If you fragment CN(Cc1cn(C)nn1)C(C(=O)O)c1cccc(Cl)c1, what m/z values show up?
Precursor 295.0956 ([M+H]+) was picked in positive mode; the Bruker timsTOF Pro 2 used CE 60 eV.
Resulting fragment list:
tall (> 30 %): 77.0390 [C6H5+]. medium (5–30 %): 68.0497 97.0762 113.0154 [C6H6Cl+] 125.0153 [C7H6Cl+] 134.0363 141.0107 [C7H6ClO+] 154.0423 [C8H9ClN+]. short (≤ 5 %): 78.0472 [C6H6+] 111.0004 [C6H4Cl+] 115.0547 130.0649 [C9H8N+] 131.0728 [C9H9N+].
Collision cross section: 166.8
